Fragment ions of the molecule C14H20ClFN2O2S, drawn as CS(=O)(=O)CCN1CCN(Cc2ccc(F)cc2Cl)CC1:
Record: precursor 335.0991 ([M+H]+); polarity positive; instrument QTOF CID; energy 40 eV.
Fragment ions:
strong (>30%): 143.0064
medium (5-30%): 84.0682 113.1076
weak (<5%): 111.0919 150.0584 241.0902
